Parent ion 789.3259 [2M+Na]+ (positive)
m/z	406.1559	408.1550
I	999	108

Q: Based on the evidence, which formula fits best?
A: C21H25N3O2S
Q: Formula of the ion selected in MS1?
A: C42H50N6NaO4S2+
Q: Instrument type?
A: Bruker timsTOF Pro 2
Q: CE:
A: 60 eV
Q: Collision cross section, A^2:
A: 286.4
